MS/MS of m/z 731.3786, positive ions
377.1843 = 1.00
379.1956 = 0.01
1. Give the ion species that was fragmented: [2M+Na]+
2. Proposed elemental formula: C21H26N2O3
3. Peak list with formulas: 377.1843 C21H26N2NaO3+
4. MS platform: Bruker timsTOF Pro 2
5. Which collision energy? 20 eV
6. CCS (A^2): 276.2
